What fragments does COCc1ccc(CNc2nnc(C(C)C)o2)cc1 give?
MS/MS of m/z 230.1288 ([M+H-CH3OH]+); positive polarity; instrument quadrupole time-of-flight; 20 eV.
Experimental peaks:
strong (>30%): 91.054 [C7H7+] 118.066 [C8H8N+] 230.129 [C13H16N3O+]
medium (5-30%): 145.077 161.071 187.125
weak (<5%): 85.076 [C4H9N2+] 111.056 [C5H7N2O+]
